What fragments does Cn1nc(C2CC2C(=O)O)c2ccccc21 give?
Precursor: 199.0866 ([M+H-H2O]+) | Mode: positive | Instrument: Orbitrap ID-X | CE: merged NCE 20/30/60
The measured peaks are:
(91.0538,3.9)
(103.0539,3.9)
(115.0540,5.0)
(117.0695,3.3)
(128.0618,6.6)
(129.0570,5.8)
(130.0649,3.8)
(143.0726,12.2)
(144.0806,26.0)
(145.0646,3.4)
(154.0650,5.6)
(155.0600,12.6)
(156.0679,13.8)
(169.0759,5.5)
(171.0917,100.0)
(199.0866,88.5)
